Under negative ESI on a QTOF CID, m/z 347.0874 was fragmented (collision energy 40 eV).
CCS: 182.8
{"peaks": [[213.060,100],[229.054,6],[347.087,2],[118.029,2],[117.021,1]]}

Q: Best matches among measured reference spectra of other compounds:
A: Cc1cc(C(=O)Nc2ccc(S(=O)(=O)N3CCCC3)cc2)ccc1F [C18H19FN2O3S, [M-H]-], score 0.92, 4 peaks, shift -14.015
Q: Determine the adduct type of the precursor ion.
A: [M-H]-
Q: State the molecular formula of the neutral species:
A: C17H17FN2O3S
Q: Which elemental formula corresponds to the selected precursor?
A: C17H16FN2O3S-
Q: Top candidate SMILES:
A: Fc1ccc(C(=O)Nc2ccc(S(=O)(=O)NC3(C)CC3)cc2)cc1
